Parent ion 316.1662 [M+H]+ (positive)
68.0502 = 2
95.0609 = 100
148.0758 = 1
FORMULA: C17H21N3O3
FRAGMENTS: 95.0609 C5H7N2+
SMILES: n1ccc(COCC(=O)N2CCC(C)c3cccc(O)c32)n1C
INSTRUMENT: Bruker timsTOF Pro 2
COLLISION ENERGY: 60 eV
CCS: 177.3
